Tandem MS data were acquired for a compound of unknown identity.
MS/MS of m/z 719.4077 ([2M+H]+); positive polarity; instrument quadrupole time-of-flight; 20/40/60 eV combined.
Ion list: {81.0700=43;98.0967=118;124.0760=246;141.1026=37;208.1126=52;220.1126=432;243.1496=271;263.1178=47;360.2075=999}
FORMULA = C23H25N3O
SMILES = O=C(NCC(c1ccccc1)c1c[nH]c2ccccc12)N1CCC2(CC2)C1
